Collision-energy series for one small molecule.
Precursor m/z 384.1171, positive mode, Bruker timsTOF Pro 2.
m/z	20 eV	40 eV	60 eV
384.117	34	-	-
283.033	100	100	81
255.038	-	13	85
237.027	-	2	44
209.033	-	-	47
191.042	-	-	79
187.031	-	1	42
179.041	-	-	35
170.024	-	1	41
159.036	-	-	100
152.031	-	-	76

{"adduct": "[M+H]+", "fragments": "283.033 C12H6F3N2O3+, 255.038 C11H6F3N2O2+, 237.027 C11H4F3N2O+, 209.033 C10H4F3N2+, 170.024 C10H4NO2+", "formula": "C17H16F3N3O4", "name": "1-{4-[(oxan-4-yl)carbamoyl]phenyl}-5-(trifluoromethyl)-1H-pyrazole-4-carboxylic acid", "smiles": "O=C(NC1CCOCC1)c1ccc(-n2ncc(C(=O)O)c2C(F)(F)F)cc1"}
